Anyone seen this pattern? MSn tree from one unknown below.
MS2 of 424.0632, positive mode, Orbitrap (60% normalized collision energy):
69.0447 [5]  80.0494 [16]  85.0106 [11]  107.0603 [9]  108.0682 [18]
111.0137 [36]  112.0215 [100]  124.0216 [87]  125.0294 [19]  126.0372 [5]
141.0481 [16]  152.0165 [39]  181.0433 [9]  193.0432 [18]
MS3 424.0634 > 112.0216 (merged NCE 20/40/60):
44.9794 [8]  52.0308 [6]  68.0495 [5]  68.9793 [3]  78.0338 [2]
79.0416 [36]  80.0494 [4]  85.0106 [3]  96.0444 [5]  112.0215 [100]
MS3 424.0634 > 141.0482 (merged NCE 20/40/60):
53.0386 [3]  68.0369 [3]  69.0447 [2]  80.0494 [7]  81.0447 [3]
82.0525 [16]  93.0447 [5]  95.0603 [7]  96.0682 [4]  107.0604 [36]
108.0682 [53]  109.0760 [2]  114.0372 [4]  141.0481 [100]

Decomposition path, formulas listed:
C17H18N3O6S2+ -(C12H12N2O6S)-> C5H6NS+
C17H18N3O6S2+ -(C11H9NO6S)-> C6H9N2S+
Ionized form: [M+H]+. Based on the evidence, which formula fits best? C17H17N3O6S2. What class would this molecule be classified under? Amino acids, peptides, and analogues. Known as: cephapirin. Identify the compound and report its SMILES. CC(=O)OCC1=C(C(=O)O)N2C(=O)C(NC(=O)CSc3ccncc3)C2SC1.
